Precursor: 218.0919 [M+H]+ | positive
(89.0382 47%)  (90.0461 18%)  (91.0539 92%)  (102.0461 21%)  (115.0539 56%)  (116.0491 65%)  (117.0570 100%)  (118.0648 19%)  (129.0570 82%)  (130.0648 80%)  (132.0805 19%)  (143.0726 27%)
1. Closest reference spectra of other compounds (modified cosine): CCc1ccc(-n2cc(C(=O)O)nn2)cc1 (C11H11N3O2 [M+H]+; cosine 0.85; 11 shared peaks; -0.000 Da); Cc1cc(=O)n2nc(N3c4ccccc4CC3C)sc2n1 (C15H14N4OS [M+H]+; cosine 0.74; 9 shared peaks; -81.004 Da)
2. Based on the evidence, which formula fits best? C11H11N3O2
3. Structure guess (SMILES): CCc1ccccc1-n1cc(C(=O)O)nn1
4. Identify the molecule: 1-(2-ethylphenyl)-1H-1,2,3-triazole-4-carboxylic acid
5. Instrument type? Orbitrap ID-X
6. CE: 60% (normalized)
